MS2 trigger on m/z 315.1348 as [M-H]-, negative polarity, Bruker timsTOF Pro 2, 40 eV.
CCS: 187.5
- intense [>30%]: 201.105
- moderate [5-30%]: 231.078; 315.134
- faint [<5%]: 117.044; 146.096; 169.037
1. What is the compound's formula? C17H20N2O4
2. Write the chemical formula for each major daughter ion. 231.078 C12H11N2O3-; 201.105 C12H13N2O-; 146.096 C10H12N-
3. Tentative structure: CC(C)c1cnc(-c2ccc(NC(=O)C3COCCO3)cc2)o1
